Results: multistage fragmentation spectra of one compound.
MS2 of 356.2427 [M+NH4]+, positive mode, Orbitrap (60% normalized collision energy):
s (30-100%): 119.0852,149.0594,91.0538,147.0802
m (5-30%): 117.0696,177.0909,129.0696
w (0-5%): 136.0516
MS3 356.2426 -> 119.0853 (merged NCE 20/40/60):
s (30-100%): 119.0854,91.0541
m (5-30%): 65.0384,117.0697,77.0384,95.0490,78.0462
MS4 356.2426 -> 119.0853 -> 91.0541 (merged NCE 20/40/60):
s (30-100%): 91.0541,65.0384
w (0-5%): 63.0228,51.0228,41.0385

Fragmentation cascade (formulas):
C19H34NO5+ -(C10H23NO5)-> C9H11+ -(C2H4)-> C7H7+
- Molecular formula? C19H30O5
- Compound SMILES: O(CCOCCOCCCC)Cc1cc2c(cc1CCC)OCO2
- What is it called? Piperonyl butoxide
